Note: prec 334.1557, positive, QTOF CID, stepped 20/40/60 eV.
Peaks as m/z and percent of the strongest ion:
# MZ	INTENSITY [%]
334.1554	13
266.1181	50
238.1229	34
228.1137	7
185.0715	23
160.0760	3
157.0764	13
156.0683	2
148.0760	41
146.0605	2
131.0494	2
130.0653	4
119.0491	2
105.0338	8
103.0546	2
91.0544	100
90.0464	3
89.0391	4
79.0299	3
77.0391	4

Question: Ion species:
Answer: [M+H]+
Question: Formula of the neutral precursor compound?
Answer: C20H19N3O2
Question: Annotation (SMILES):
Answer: O=C(c1ccc(Cn2cccn2)cc1)N1CCOc2ccccc2C1
